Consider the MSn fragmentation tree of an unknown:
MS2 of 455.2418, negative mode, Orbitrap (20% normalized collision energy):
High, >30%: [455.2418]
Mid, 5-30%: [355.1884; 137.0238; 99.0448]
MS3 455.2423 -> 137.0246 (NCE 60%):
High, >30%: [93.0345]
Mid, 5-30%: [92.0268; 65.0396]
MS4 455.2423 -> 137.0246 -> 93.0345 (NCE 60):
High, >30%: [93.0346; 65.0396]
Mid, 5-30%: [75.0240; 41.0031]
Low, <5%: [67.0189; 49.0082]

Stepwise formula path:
C27H35O6- -(C20H30O3)-> C7H5O3- -(CO2)-> C6H5O-
{"adduct": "[M-H]-", "formula": "C27H36O6", "class": "Sesquiterpenoids", "np_class": "Terpenoids > Sesquiterpenoids", "smiles": "CC=C(C)C(=O)OC1C=C(C)CC(OC(=O)c2ccc(O)cc2)C2C1(C)CCC2(O)C(C)C", "reported_from": "Ferula communis, Ferula vesceritensis"}
